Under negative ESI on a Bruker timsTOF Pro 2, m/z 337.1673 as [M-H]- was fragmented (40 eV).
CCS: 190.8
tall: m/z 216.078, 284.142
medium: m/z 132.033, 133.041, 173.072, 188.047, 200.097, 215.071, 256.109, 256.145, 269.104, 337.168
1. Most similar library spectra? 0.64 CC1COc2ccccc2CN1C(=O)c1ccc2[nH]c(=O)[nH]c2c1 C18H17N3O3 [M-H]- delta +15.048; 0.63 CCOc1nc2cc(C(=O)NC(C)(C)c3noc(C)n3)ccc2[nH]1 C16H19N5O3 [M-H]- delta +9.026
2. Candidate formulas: C19H22N4O2 (+0.9 ppm), C9H20F2N10O2 (+2.1 ppm), C16H32ClO3P (-9.4 ppm); 39 CHNOPSFCl formulas within 10 ppm
3. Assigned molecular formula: C19H22N4O2
4. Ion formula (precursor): C19H21N4O2-
5. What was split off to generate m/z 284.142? C3H3N
6. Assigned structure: N#CCCN(C(=O)c1ccc2c(c1)[nH]c(=O)n2C1CCCC1)C1CC1
